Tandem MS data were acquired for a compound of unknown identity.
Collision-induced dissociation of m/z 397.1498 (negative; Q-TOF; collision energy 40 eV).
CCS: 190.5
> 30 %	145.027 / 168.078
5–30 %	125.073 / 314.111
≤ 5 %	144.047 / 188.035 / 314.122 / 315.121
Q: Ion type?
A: [M-H]-
Q: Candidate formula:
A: C18H21F3N4O3
Q: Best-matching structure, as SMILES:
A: O=C(CN1CCN(C(=O)c2ccccc2C(F)(F)F)CC1)NC(=O)NC1CC1
